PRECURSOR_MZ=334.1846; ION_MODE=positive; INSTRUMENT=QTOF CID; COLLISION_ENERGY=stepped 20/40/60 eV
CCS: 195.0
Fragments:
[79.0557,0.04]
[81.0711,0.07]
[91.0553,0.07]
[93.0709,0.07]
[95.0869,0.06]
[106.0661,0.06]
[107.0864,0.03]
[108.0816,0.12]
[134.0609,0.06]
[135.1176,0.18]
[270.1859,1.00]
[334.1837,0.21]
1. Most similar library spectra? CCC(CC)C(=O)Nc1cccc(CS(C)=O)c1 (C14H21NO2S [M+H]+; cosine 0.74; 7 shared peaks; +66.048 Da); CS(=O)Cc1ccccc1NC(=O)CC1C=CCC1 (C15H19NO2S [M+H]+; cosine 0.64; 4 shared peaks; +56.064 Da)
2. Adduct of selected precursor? [M+H]+
3. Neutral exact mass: 333.1763
4. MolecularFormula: C19H27NO2S
5. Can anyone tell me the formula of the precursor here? C19H28NO2S+
6. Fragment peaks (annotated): 270.1859 C18H24NO+; 135.1176 C10H15+; 108.0816 C7H10N+
7. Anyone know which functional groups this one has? amide; benzene ring
8. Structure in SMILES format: C[S+]([O-])Cc1cccc(NC(=O)C2CCC3CCCCC3C2)c1
